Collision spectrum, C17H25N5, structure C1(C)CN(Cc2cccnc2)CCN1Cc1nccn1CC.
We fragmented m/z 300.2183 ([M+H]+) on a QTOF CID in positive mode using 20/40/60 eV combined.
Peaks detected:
109.0772 ... 100 (C6H9N2+), 300.2189 ... 59 (C17H26N5+), 204.1507 ... 50 (C12H18N3+), 189.1271 ... 22 (C11H15N3+), 81.0461 ... 20 (C4H5N2+), 92.0506 ... 19 (C6H6N+), 97.0771 ... 13 (C5H9N2+), 147.0924 ... 9 (C9H11N2+), 161.1081 ... 4 (C10H13N2+), 84.0819 ... 3 (C5H10N+), 106.0661 ... 3 (C7H8N+), 112.1005 ... 3 (C6H12N2+), 202.1349 ... 2 (C12H16N3+), 111.0926 ... 2 (C6H11N2+)
